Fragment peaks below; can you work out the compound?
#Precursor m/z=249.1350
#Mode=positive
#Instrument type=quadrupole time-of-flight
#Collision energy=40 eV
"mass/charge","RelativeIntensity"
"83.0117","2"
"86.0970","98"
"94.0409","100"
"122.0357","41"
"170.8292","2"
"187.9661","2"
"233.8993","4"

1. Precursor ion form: [M+H-H2O]+
2. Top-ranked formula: C12H18N4O3
3. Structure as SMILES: CCC(CC)(CC(=O)O)NC(=O)c1nccnc1N
